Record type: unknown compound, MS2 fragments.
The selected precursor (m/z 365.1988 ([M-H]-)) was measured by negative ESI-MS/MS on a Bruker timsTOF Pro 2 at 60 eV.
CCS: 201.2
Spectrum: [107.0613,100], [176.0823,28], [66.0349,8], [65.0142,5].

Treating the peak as [M-H]- leaves a neutral of 365.1988 + 1.0073 = 366.2061 Da.
Within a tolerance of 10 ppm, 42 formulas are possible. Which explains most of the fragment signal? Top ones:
C14H26N10S -0.5 ppm, 100%
C21H26N4O2 +1.4 ppm, 100%
C16H27ClN8 +3.7 ppm, 100%
C19H25F3N4 +8.0 ppm, 100%
C17H22N10 +8.7 ppm, 100%
Fragment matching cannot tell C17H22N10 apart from C21H26N4O2; the correct formula is C21H26N4O2 (+1.4 ppm, RDBE 11).
Fragment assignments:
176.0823 C9H10N3O-, loss of C12H15NO
107.0613 C6H7N2-, loss of C15H18N2O2
66.0349 C4H4N-, loss of C17H21N3O2
65.0142 C3HN2-, loss of C18H24N2O2
For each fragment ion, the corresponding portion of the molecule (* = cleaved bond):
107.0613 *c1cc(C2CC2)[nH]n1
65.0142 *c1cc(*)[nH]n1
The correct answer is 1-[4-(5-cyclopropyl-1H-pyrazole-3-carbonyl)piperazin-1-yl]-2-methyl-2-phenylpropan-1-one, C21H26N4O2, SMILES CC(C)(C(=O)N1CCN(C(=O)c2cc(C3CC3)[nH]n2)CC1)c1ccccc1.
